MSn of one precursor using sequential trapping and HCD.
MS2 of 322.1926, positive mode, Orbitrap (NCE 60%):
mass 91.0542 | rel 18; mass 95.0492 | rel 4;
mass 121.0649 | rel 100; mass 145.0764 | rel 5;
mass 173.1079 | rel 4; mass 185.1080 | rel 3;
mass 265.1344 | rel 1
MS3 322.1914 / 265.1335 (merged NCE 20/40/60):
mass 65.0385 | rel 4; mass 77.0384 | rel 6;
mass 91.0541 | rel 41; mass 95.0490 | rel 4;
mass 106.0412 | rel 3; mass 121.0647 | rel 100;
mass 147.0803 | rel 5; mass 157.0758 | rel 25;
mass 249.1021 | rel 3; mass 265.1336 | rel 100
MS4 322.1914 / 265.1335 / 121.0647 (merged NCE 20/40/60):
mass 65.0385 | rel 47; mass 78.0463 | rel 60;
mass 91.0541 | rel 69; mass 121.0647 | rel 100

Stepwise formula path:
C20H24N3O+, minus C3H7N gives C17H17N2O+, minus C9H8N2 gives C8H9O+
Name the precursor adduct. [M+H]+. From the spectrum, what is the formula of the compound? C20H23N3O. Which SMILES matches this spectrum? COc1ccc(CN2CCCC(c3nc4ccccc4[nH]3)C2)cc1.
